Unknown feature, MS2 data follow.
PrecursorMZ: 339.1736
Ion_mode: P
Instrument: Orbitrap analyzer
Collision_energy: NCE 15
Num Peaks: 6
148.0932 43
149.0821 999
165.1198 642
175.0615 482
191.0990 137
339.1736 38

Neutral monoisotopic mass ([M+H]+): 339.1736 - 1.0073 = 338.1663 Da
The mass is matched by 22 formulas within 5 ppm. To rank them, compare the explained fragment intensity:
C15H20F2N6O -1.0 ppm, 100%
C7H22ClF3N10 -1.9 ppm, 49%
C18H19FN6 +2.4 ppm, 43%
C17H24ClFN4 -3.0 ppm, 43%
Anyone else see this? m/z 191.0990 fits C8H13F2N2O+ from C15H20F2N6O but nothing from C7H22ClF3N10.
In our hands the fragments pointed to C15H20F2N6O: -1.0 ppm, RDBE 8.
Fragment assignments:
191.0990 C8H13F2N2O+, loss of C7H8N4
175.0615 C8H7N4O+, loss of C7H14F2N2
165.1198 C7H15F2N2+, loss of C8H6N4O
149.0821 C7H9N4+, loss of C8H12F2N2O
148.0932 C7H12F2N+, loss of C8H9N5O
It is 1-[1-(2,2-difluoroethyl)piperidin-4-yl]-3-{2-methylpyrazolo[1,5-a]pyrimidin-7-yl}urea, C15H20F2N6O; SMILES string C(=O)(Nc1ccnc2cc(C)nn12)NC1CCN(CC(F)F)CC1.
